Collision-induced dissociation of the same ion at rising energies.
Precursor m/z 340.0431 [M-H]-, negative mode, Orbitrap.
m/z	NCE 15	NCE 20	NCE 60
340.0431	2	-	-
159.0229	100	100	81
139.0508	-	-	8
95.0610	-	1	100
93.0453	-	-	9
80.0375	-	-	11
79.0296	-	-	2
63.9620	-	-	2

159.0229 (C5H7N2O2S-) rules the low-energy spectrum, and 95.0610 (C5H7N2-) rules the high-energy one.
- Fragment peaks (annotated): 159.0229 C5H7N2O2S-; 95.0610 C5H7N2-; 80.0375 C4H4N2-
- what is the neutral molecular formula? C13H15N3O4S2
- Structure, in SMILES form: Cc1c(S(=O)(=O)N2CCc3sccc3C2C(=O)O)cnn1C
